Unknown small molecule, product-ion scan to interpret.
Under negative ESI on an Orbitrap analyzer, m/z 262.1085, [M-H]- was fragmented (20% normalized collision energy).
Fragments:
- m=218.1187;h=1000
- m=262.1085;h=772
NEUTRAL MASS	263.1158
PRECURSOR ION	C14H16NO4-
FRAGMENTS	218.1187 C13H16NO2-
NEUTRAL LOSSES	CO2 (carbon dioxide) to 218.1187
FORMULA	C14H17NO4
RDBE	7
GROUPS	carboxylic acid; amide; benzene ring
NAME	4-[(2,2-dimethyloxolan-3-yl)carbamoyl]benzoic acid
SMILES	c1(C(=O)NC2CCOC2(C)C)ccc(C(=O)O)cc1
